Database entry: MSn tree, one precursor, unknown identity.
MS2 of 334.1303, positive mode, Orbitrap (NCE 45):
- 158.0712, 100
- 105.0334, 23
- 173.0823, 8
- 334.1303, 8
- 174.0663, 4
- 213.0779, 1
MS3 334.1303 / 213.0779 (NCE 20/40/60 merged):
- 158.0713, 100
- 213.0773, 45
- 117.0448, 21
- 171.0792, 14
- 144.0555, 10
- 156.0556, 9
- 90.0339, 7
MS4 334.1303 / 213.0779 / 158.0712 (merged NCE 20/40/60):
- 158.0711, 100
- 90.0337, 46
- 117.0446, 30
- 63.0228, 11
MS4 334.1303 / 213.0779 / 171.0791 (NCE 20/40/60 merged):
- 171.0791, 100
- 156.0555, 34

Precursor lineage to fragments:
C18H16N5O2+, minus C7H7NO gives C11H9N4O+, minus C2HNO gives C9H8N3+
C18H16N5O2+, minus C7H7NO gives C11H9N4O+, minus CNO gives C10H9N3+
Identify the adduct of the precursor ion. [M+H]+. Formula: C18H15N5O2. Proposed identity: N-{[3-(1-METHYL-1H-1,3-BENZODIAZOL-5-YL)-1,2,4-OXADIAZOL-5-YL]METHYL}BENZAMIDE. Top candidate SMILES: Cn1cnc2cc(-c3noc(CNC(=O)c4ccccc4)n3)ccc21.
